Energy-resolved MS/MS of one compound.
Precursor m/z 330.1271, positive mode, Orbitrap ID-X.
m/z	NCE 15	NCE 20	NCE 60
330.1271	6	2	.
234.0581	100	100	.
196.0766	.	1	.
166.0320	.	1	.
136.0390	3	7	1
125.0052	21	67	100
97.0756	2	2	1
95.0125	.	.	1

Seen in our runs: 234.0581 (C12H12NO2S+) tops the low-energy scan, 125.0052 (C6H5OS+) tops the high-energy scan.
Question: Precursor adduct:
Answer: [M+H]+
Question: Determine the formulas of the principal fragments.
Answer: 234.0581 C12H12NO2S+, 125.0052 C6H5OS+
Question: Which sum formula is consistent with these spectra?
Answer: C17H19N3O2S
Question: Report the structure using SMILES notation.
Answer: Cc1csc(C(=O)NCC(c2ccco2)n2nc(C)cc2C)c1
